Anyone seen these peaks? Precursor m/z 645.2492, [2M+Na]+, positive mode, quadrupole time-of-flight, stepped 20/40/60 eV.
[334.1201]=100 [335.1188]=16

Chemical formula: C14H21N3O3S.
